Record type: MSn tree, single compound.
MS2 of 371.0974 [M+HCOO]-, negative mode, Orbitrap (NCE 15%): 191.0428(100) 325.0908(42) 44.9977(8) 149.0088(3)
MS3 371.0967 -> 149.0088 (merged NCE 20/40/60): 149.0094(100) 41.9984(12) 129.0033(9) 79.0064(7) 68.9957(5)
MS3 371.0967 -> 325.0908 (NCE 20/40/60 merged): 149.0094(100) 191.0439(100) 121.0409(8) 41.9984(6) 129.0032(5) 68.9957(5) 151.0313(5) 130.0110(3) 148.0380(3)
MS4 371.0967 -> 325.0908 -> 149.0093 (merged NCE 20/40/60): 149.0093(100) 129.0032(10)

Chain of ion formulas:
C15H14F3N4O4- -(CH2O2)-> C14H12F3N4O2-
1. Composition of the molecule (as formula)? C14H13F3N4O2
2. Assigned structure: CC(C(=O)NCc1ccncc1)n1nc(C(F)(F)F)ccc1=O
